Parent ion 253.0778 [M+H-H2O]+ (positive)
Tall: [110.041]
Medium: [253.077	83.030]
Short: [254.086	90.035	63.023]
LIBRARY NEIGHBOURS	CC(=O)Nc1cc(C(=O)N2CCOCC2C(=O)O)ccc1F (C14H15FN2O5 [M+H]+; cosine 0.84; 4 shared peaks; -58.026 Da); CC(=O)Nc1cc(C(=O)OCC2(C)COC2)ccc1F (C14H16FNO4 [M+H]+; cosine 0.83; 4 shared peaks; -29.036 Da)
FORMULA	C15H11FN2O2
FRAGMENTS	110.041 C6H5FN+, 63.023 C5H3+
SMILES	c1cccc2c(C(=O)NCc3ncccc3F)coc12
NAME	N-[(3-fluoropyridin-2-yl)methyl]-1-benzofuran-3-carboxamide
INSTRUMENT	Bruker timsTOF Pro 2
COLLISION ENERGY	20/40/60 eV combined
CCS	151.9
